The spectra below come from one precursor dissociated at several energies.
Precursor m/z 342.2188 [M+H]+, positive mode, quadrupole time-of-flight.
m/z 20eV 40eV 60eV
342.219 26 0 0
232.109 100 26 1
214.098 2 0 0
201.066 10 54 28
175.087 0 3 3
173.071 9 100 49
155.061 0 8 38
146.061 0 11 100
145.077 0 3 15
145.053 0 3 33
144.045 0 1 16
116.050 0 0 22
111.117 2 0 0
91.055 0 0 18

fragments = 232.109 C12H14N3O2+; 201.066 C11H9N2O2+; 173.071 C10H9N2O+; 155.061 C10H7N2+; 145.077 C9H9N2+; 144.045 C9H6NO+
formula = C20H27N3O2
smiles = CN(C(=O)Cc1nn(C)c(=O)c2ccccc12)C1CCCCCCC1
